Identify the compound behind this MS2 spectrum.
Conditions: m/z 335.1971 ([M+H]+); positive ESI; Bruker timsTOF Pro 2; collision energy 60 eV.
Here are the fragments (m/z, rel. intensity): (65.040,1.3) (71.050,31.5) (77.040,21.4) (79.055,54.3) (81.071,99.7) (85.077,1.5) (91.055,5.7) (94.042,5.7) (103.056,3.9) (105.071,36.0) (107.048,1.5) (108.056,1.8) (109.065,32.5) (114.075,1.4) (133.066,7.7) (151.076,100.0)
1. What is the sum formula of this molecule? C18H26N2O4
2. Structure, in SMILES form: Cc1oc(C(C)C)cc1C(=O)N1CCN(C(=O)C2CCCO2)CC1
3. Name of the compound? 1-[2-methyl-5-(propan-2-yl)furan-3-carbonyl]-4-(oxolane-2-carbonyl)piperazine
